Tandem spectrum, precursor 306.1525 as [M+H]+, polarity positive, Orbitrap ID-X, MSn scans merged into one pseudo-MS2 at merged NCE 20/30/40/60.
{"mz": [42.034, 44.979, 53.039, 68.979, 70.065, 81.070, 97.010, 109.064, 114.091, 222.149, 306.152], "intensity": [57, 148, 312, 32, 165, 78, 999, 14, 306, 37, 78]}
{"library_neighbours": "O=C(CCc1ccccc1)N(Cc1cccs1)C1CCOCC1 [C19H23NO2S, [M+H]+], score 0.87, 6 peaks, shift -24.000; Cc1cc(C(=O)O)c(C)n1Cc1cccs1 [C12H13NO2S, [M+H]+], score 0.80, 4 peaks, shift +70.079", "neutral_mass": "305.1449", "formula": "C17H23NO2S", "fragments": "222.149 C13H20NO2+; 114.091 C6H12NO+; 97.010 C5H5S+; 81.070 C6H9+; 70.065 C4H8N+; 53.039 C4H5+", "smiles": "O=C(C1CC=CCC1)N(Cc1cccs1)C1CCOCC1"}
